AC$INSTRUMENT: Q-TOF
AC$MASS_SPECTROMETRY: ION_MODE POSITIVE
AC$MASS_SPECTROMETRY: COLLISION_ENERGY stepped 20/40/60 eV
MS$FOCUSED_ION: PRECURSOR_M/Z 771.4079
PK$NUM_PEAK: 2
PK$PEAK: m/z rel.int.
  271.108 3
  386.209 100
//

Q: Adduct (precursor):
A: [2M+H]+
Q: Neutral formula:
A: C21H27N3O4
Q: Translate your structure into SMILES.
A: c1cc(-n2nc(C)c(CCC(=O)O)c2C)ccc1C(=O)NC(C)C1CCOC1
